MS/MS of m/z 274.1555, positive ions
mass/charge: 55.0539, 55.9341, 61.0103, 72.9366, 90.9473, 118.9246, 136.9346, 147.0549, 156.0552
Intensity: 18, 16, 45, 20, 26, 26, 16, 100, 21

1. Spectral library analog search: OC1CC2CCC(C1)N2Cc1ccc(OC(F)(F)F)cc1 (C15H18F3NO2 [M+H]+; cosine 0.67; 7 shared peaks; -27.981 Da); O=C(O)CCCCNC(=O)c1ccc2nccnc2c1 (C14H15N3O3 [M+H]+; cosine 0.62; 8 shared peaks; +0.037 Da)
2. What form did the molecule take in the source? [M+H-H2O]+
3. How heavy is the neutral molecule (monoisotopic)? 291.1583
4. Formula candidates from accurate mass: C15H21N3O3 (+1.7 ppm), C12H22FN3O4 (-2.2 ppm), C13H23F2N3S (+2.4 ppm), C13H26NO4P (-4.0 ppm), C14H26ClNO3 (-4.6 ppm); 7 CHNOPSFCl formulas within 5 ppm
5. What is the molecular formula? C15H21N3O3
6. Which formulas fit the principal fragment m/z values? 55.0539 C4H7+
7. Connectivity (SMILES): C=C(C)Cn1c(=O)n(CC(=C)C)c(=O)n(CC(=C)C)c1=O
8. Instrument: Orbitrap ID-X
9. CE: 60% (normalized)
